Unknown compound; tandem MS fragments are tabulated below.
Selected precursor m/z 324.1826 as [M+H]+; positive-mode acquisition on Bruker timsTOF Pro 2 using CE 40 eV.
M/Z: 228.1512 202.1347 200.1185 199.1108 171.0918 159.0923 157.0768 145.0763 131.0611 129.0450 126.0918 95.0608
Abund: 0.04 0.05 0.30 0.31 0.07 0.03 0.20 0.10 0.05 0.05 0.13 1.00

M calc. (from [M+H]+): 324.1826 - 1.0073 = 323.1753 Da
Formula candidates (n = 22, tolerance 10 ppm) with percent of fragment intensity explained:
C15H22FN5O2 -1.3 ppm, 100%
C18H21N5O +2.2 ppm, 100%
C16H26N3O2P -2.9 ppm, 100%
C10H25N7O3S +4.2 ppm, 79%
C15H25N5OS -8.2 ppm, 100%
Result: C18H21N5O (+2.2 ppm, RDBE 11). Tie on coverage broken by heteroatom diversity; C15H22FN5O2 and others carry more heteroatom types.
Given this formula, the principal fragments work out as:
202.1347 C12H16N3+, loss of C6H6N2O
200.1185 C12H14N3+, loss of C6H8N2O
171.0918 C11H11N2+, loss of C7H11N3O
157.0768 C10H9N2+, loss of C8H13N3O
145.0763 C9H9N2+, loss of C9H13N3O
126.0918 C7H12NO+, loss of C11H10N4
95.0608 C5H7N2+, loss of C13H15N3O
Putative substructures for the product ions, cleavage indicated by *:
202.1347 *N1CCCN(c2ccc(C#N)cc2)CC1
200.1185 *N1CCCN(c2ccc(C#N)cc2)CC1
95.0608 *C(C)n1cccn1
Answer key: 4-{4-[2-(1H-pyrazol-1-yl)propanoyl]-1,4-diazepan-1-yl}benzonitrile (C18H21N5O); SMILES CC(C(=O)N1CCCN(c2ccc(C#N)cc2)CC1)n1cccn1
